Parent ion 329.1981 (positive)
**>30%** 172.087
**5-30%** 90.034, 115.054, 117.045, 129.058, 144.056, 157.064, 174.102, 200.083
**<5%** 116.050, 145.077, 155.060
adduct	[M+H]+
neutral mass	328.1899
formula	C18H24N4O2
smiles	CCc1nc(-c2ccc(C(=O)NCC3(C)CCCCO3)cc2)n[nH]1
instrument	Bruker timsTOF Pro 2
collision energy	60 eV
ccs	187.4
